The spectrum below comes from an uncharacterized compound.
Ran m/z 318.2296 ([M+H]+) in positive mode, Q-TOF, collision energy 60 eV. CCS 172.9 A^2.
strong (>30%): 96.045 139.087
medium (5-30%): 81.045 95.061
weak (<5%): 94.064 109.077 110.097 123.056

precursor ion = C17H28N5O+
fragments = 139.087 C7H11N2O+, 96.045 C5H6NO+, 81.045 C4H5N2+
formula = C17H27N5O
rdbe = 7
smiles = Cc1cc(CN(C)CC2CCCN(C)C2c2ccnn2C)no1
